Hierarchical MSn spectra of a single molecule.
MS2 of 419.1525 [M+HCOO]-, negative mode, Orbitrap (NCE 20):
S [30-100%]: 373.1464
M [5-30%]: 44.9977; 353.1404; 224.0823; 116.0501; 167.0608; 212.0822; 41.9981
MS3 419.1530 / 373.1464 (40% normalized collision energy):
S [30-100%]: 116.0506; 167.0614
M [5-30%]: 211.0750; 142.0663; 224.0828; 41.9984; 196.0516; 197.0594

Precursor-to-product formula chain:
C23H20FN4O3-, minus CH2O2 gives C22H18FN4O-
- Formula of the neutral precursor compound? C22H19FN4O
- Enter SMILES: Cn1ccnc1C(NC(=O)C1CC1c1ccc(C#N)cc1)c1ccccc1F
